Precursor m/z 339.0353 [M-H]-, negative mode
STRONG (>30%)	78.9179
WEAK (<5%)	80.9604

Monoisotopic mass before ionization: 340.0423
Based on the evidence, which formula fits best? C14H17BrN2O3
Is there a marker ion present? 78.9179 = bromide
Best-matching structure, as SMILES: O=C(O)CCC1CCCCN1C(=O)c1ccc(Br)cn1
Structure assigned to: 3-[1-(5-bromopyridine-2-carbonyl)piperidin-2-yl]propanoic acid
MS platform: Bruker timsTOF Pro 2
Which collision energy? 40 eV
CCS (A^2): 180.1
